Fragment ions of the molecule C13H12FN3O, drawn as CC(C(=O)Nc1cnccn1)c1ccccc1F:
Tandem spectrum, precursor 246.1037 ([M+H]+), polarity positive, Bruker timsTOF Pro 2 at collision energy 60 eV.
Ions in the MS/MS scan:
69.0448 18
75.0223 3
77.0388 90
79.0292 8
95.0291 5
96.0559 86
97.0453 5
101.0392 6
102.0469 11
103.0546 100
121.0450 2
123.0605 15
